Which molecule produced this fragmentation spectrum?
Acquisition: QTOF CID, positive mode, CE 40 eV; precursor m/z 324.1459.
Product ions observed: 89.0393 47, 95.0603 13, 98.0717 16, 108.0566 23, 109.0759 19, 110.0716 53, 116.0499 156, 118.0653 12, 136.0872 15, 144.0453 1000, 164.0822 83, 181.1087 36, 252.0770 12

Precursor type [M+H]+; M(neutral) = 324.1459 - 1.0073 = 323.1386 Da.
Formula: C17H17N5O2, +1.2 ppm, RDBE 12 (one of 35 candidates at 10 ppm).
Consistent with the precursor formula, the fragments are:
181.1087 C8H13N4O+, loss of C9H5NO
164.0822 C8H10N3O+, loss of C9H8N2O
144.0453 C9H6NO+, loss of C8H12N4O
116.0499 C8H6N+, loss of C9H12N4O2
110.0716 C5H8N3+, loss of C12H10N2O2
Fragment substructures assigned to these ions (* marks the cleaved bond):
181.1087 *NC1CCN(c2cnn(C)c2)C1=O
164.0822 *C1CCN(c2cnn(C)c2)C1=O
144.0453 *C(=O)c1cc2ccccc2[nH]1
116.0499 *c1cc2ccccc2[nH]1
Compound: Cn1cc(N2CCC(NC(=O)c3cc4ccccc4[nH]3)C2=O)cn1; Formula: C17H17N5O2
